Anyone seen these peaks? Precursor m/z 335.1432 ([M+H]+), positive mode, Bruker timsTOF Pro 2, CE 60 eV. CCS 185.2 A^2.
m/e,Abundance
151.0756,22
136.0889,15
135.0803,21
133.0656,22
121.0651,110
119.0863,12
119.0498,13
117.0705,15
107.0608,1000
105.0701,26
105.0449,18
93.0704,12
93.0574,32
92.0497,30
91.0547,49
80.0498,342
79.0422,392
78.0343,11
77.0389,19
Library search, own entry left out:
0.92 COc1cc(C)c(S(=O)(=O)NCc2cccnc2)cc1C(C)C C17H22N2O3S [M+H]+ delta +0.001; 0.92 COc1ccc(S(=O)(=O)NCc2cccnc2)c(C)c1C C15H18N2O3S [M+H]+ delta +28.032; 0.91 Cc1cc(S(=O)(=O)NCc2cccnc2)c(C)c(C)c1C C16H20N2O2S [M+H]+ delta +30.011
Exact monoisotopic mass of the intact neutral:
334.1351
What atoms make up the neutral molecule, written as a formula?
C17H22N2O3S
Give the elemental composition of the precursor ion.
C17H23N2O3S+
Major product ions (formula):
107.0608 C6H7N2+, 93.0574 C6H7N+, 80.0498 C5H6N+, 79.0422 C5H5N+
Annotation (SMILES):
c1cncc(CNS(=O)(=O)c2cc(C)c(OCC)c(C)c2C)c1
